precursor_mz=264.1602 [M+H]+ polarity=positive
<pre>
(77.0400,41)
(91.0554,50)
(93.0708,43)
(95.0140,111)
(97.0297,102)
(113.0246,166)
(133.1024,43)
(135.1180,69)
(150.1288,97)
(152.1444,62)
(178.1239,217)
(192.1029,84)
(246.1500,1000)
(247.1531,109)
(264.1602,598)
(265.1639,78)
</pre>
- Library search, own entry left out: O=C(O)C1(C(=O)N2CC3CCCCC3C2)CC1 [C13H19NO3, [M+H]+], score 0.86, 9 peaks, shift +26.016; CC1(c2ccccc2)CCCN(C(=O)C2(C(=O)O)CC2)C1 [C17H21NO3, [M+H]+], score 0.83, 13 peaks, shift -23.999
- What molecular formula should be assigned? C15H21NO3
- Fragmentation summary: 246.1500 C15H20NO2+, 178.1239 C11H16NO+, 113.0246 C5H5O3+
- Which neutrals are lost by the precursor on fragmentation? H2O (water) to 246.1500
- Ring/double-bond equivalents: 6
- What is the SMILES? O=C(O)C1(C(=O)N2CCCC3(CC=CCC3)C2)CC1
- What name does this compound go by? 1-{2-azaspiro[5.5]undec-8-ene-2-carbonyl}cyclopropane-1-carboxylic acid
- Instrument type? Bruker timsTOF Pro 2
- Collision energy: stepped 20/40/60 eV
- Collision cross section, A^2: 158.6
